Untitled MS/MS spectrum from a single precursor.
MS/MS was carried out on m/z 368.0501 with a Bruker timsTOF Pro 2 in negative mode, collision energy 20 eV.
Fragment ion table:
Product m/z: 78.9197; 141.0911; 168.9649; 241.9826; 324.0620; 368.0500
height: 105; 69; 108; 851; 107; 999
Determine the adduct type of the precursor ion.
[M-H]-
Computed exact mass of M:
369.0576
Main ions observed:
324.0620 C15H19BrNO2-, 241.9826 C9H9BrNO2-, 168.9649 C7H6Br-
Molecular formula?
C16H20BrNO4
Calc. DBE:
7
Structure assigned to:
2-{N-[(3-bromophenyl)methyl]-2-(oxan-4-yl)acetamido}acetic acid
2D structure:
O=C(O)CN(Cc1cccc(Br)c1)C(=O)CC1CCOCC1
